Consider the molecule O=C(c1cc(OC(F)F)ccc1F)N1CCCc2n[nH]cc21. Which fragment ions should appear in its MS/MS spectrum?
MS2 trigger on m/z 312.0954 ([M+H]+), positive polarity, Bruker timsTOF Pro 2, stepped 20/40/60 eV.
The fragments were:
```text
[189.0168, 100] = C8H4F3O2+
[312.0961, 94] = C14H13F3N3O2+
[139.0199, 30] = C7H4FO2+
[113.0205, 11]
[244.0885, 9] = C13H11FN3O+
[111.0250, 5]
[83.0301, 3]
[292.0897, 2] = C14H12F2N3O2+
[133.0269, 2] = C6H4F3+
```
CCS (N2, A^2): 173.9
